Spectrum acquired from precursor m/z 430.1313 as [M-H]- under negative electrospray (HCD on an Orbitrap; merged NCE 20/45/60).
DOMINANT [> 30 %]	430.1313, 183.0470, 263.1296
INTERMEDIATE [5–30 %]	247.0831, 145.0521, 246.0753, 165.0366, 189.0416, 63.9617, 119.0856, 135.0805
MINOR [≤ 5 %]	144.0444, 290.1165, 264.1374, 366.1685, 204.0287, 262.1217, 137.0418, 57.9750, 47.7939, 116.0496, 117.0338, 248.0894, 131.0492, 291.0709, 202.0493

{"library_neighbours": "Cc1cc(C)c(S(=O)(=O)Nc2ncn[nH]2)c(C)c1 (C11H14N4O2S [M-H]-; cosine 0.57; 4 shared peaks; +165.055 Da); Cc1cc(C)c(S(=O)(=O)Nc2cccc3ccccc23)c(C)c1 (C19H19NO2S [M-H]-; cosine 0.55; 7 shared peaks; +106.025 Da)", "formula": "C22H25NO6S", "fragments": "247.0831 C13H13NO4-, 246.0753 C13H12NO4-, 183.0470 C9H11O2S-, 165.0366 C9H9OS-, 144.0444 C9H6NO-, 137.0418 C8H9S-, 119.0856 C9H11-, 63.9617 O2S-", "groups": "ester; methoxy; aniline nitrogen; sulfonamide; benzene ring; furan", "smiles": "O=C(OCCOC)c1c(C)oc2ccc(NS(=O)(=O)c3c(C)cc(C)cc3C)cc12"}
